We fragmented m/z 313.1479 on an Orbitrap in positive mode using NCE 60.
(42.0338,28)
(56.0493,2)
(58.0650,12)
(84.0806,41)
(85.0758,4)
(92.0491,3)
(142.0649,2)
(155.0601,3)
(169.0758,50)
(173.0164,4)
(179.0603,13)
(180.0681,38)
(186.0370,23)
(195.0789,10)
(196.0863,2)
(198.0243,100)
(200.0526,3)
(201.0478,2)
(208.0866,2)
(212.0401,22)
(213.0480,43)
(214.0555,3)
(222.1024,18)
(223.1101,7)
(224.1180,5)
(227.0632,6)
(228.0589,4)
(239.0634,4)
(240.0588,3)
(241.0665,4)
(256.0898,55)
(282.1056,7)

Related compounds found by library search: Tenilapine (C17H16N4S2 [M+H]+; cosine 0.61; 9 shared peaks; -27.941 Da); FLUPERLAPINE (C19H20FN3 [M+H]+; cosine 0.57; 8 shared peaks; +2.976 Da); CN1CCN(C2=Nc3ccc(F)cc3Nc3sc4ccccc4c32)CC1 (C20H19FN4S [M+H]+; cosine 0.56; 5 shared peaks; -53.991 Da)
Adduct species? [M+H]+
Possible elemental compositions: C17H20N4S (-0.8 ppm), C18H26Cl2 (-1.7 ppm), C14H21FN4OS (-4.4 ppm); 16 CHNOPSFCl formulas within 5 ppm
Predicted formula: C17H20N4S
Identify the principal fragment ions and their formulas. 256.0898 C14H14N3S+, 198.0243 C11H6N2S+, 169.0758 C11H9N2+
SMILES: Cc1cc2c(s1)Nc1ccccc1N=C2N1CCN(C)CC1
Which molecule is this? olanzapine
